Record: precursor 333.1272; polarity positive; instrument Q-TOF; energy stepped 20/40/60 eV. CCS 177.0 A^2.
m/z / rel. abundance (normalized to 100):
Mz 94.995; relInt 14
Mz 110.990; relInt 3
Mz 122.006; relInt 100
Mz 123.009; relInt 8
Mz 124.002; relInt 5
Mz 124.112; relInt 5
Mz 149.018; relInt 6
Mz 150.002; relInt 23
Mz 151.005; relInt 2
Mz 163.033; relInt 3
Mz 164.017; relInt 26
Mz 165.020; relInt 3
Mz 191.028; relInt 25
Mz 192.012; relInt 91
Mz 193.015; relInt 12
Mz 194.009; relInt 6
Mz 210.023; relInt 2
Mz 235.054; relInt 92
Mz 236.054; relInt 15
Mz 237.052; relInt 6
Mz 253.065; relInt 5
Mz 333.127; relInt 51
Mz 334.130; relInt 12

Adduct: [M+H]+
Neutral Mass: 332.1195
Precursor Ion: C17H21N2O3S+
Fragments: 235.054 C11H11N2O2S+; 192.012 C9H6NO2S+; 122.006 C6H4NS+
Formula: C17H20N2O3S
Rdbe: 9
Groups: amide; morpholine; thiophene
Smiles: Cc1oc(-c2cccs2)nc1C(=O)N1CCOC2CCCCC21
